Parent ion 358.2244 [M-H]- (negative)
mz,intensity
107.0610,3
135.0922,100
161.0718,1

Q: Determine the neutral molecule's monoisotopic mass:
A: 359.2321
Q: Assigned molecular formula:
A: C19H29N5O2
Q: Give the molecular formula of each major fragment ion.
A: 135.0922 C8H11N2-, 107.0610 C6H7N2-
Q: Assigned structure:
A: O=C(Cc1n[nH]c2c1CCCC2)NC1CCCN(C(=O)N2CCCC2)C1
Q: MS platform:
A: Orbitrap ID-X
Q: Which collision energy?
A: NCE 45%
